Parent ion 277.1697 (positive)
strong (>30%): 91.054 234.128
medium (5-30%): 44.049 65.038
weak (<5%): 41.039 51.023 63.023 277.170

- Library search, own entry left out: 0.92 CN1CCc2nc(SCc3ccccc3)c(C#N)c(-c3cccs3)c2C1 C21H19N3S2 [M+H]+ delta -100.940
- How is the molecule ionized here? [M+H]+
- Chemical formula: C19H20N2
- Assign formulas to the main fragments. 234.128 C17H16N+; 91.054 C7H7+; 44.049 C2H6N+
- Assigned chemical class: Organoheterocyclic compounds > Indoles and derivatives > N-alkylindoles
- SMILES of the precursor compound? CN1CCc2c(c3ccccc3n2Cc2ccccc2)C1
- Identified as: Mebhydrolin
- Instrument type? Orbitrap ID-X, MSn scans merged into one pseudo-MS2
- CE: merged NCE 15/20/40/60
